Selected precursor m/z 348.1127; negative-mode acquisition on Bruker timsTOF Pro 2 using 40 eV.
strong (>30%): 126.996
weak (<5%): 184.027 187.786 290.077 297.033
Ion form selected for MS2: [M-H]-
Neutral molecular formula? C17H20ClN3O3
Please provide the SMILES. CC1Cc2c(C(=O)NCCOc3ccccc3Cl)n[nH]c2C(C)O1
